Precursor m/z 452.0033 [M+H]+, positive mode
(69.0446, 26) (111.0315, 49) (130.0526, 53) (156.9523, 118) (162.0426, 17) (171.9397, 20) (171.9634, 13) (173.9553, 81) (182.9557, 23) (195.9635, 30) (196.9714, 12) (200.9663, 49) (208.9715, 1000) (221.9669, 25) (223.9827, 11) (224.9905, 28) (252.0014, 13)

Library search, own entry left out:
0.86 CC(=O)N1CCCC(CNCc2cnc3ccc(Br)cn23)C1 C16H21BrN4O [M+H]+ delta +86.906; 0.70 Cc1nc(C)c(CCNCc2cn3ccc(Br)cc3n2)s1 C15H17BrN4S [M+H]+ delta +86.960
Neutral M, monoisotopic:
450.9950
Deduce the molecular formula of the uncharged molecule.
C16H14BrN5O4S
Assigned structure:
Cc1ccc([N+](=O)[O-])cc1S(=O)(=O)N(C)N=Cc1cnc2ccc(Br)cn12
Name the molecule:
PIK-75
Instrument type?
Orbitrap ID-X
CE:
NCE 60
